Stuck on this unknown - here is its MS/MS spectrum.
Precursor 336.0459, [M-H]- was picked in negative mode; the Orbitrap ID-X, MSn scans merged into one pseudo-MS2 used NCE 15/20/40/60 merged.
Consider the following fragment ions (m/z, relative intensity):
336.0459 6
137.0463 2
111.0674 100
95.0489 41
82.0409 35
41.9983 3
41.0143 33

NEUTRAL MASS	337.0538
PRECURSOR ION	C13H15BrN5O-
FRAGMENTS	111.0674 C4H7N4-; 95.0489 C4H5N3-; 82.0409 C3H4N3-; 41.9983 CNO-; 41.0143 CHN2-
FORMULA	C13H16BrN5O
RDBE	8
SMILES	Cc1nc(CNC(=O)NC(C)c2ccc(Br)cc2)n[nH]1
